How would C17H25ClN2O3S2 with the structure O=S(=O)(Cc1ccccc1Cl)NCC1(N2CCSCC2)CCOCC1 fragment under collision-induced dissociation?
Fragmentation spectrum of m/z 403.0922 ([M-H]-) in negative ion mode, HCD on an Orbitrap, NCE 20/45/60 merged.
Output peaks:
	58.995 8 = C2H3S-
	61.988 9
	63.962 97 = O2S-
	64.970 66 = HO2S-
	78.973 3 = HNO2S-
	91.981 55 = CH2NO2S-
	139.087 2 = C7H11N2O-
	281.943 3
	343.088 8 = C15H20ClN2O3S-
	403.092 100 = C17H24ClN2O3S2-
